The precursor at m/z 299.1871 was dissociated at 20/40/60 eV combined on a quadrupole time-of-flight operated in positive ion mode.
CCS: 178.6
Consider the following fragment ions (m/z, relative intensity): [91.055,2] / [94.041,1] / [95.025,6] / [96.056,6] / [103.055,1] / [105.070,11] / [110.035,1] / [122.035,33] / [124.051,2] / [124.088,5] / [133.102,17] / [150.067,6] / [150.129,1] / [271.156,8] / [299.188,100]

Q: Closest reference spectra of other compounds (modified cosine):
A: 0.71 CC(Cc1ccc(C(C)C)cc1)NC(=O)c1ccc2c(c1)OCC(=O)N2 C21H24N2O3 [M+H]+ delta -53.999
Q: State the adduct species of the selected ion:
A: [M+H]+
Q: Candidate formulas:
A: C17H22N4O (+1.6 ppm), C13H27FO6 (+2.2 ppm), C12H28FN2O3P (-7.8 ppm), C13H28ClFN2O2 (-8.4 ppm); 18 CHNOPSFCl formulas within 10 ppm
Q: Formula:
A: C17H22N4O
Q: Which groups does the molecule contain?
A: amide; benzene ring; pyrazole
Q: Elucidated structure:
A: CCc1ccc(CCNC(=O)c2cnn3c2NCCC3)cc1
Q: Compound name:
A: N-[2-(4-ethylphenyl)ethyl]-4H,5H,6H,7H-pyrazolo[1,5-a]pyrimidine-3-carboxamide
